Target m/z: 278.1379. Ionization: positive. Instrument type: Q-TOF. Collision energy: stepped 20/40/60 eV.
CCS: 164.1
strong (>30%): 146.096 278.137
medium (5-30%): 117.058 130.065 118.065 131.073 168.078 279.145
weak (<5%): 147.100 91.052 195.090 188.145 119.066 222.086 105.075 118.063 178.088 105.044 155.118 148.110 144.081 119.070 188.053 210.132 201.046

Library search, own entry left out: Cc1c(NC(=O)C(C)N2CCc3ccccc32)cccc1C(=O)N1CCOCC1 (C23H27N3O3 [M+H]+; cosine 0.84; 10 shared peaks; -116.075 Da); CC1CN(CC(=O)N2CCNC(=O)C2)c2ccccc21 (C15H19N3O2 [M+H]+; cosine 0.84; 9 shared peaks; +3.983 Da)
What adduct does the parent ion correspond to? [M+Na]+
Candidate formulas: C14H17N5 (+1.1 ppm), C11H18FN5O (-3.4 ppm), C13H22ClN3 (-6.1 ppm), C8H22ClN5O2 (+9.7 ppm), C9H23FN3O2P (-9.8 ppm); 9 CHNOPSFCl formulas within 10 ppm
Molecular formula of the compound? C14H17N5
What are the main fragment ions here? 146.096 C10H12N+; 131.073 C9H9N+; 130.065 C9H8N+; 118.065 C8H8N+; 117.058 C8H7N+
Propose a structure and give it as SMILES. CC1Cc2ccccc2N1Cc1nnnn1C1CC1
